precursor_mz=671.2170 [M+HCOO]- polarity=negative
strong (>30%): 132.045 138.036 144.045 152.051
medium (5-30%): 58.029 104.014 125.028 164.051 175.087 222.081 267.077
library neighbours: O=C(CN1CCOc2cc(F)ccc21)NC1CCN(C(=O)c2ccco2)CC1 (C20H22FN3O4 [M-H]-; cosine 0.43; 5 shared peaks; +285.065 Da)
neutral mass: 626.2188
formula: C31H32F2N4O8
fragments: 267.077 C15H11N2O3-, 222.081 C11H11FN2O2-, 164.051 C9H7FNO-, 152.051 C8H7FNO-, 138.036 C7H5FNO-, 132.045 C8H6NO-, 104.014 C6H2NO-, 58.029 C2H4NO-
smiles: CC(=O)NCC1CN(c2ccc(OCC3(O)CCN(c4cc5c(cc4F)c(=O)c(C(=O)O)cn5C4CC4)CC3)c(F)c2)C(=O)O1
instrument: Orbitrap ID-X
collision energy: 60% (normalized)
